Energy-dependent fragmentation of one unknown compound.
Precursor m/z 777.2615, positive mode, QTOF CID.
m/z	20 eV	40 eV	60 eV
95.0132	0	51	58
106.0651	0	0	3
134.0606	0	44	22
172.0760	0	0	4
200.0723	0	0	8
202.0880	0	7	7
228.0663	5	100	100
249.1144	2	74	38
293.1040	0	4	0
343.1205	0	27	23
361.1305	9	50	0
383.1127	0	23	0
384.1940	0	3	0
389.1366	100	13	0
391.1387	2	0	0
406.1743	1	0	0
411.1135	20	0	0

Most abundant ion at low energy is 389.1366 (C20H17N6O3+); at high energy it is 228.0663 (C13H10NO3+).
Question: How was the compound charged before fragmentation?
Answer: [2M+H]+
Question: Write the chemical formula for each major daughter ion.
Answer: 389.1366 C20H17N6O3+, 228.0663 C13H10NO3+, 134.0606 C8H8NO+, 95.0132 C5H3O2+
Question: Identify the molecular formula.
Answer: C20H16N6O3
Question: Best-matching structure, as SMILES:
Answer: c1(C(=O)Nc2cccc(-n3cnnn3)c2)ccc(C)c(NC(=O)c2ccco2)c1
